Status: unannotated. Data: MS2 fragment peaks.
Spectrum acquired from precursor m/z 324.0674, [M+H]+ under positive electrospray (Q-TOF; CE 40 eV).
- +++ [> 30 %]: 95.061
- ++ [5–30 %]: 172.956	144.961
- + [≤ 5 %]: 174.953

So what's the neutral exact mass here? 323.0592. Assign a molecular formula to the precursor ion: C15H16Cl2N3O+. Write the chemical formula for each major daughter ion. 172.956 C7H3Cl2O+, 144.961 C6H3Cl2+, 95.061 C5H7N2+. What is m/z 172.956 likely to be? C7H3Cl2O+. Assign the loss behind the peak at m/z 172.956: C8H13N3. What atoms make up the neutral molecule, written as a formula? C15H15Cl2N3O. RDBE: 9. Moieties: amide, benzene ring, imidazole, aryl chloride. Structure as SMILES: Cn1ccnc1CN(C(=O)c1cc(Cl)cc(Cl)c1)C1CC1.
